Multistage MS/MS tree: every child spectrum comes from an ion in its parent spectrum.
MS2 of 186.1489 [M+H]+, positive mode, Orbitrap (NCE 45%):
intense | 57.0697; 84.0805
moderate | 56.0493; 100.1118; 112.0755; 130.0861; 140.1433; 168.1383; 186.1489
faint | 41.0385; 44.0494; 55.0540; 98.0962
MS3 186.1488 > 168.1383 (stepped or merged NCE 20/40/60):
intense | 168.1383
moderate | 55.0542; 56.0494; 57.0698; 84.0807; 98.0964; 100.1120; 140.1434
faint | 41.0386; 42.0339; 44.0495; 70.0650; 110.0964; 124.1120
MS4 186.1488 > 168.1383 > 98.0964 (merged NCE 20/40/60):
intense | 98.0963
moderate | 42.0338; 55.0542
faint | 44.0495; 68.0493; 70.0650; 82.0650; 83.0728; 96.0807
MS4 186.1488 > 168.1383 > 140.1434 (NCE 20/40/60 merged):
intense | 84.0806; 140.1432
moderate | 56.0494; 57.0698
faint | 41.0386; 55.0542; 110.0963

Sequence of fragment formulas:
C10H20NO2+ -(H2O)-> C10H18NO+ -(C4H6O)-> C6H12N+
C10H20NO2+ -(H2O)-> C10H18NO+ -(CO)-> C9H18N+
FORMULA	C10H19NO2
SMILES	CC(C)CN1CCCC(C(=O)O)C1
